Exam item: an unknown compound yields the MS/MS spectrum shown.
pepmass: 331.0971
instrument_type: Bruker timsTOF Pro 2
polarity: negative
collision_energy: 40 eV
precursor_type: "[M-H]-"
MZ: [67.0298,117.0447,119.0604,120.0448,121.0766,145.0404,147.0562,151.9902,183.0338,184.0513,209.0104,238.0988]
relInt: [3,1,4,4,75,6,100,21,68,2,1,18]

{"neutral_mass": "332.1040", "precursor_ion": "C16H16ClN4O2-", "fragments": "238.0988 C14H12N3O-; 183.0338 C8H8ClN2O-; 151.9902 C7H3ClNO-; 147.0562 C8H7N2O-; 121.0766 C7H9N2-", "formula": "C16H17ClN4O2", "rdbe": "10", "groups": "amide; benzene ring; pyrazole; aryl chloride", "smiles": "CNC(=O)c1cc(NC(=O)c2cnn(CC3CC3)c2)ccc1Cl"}
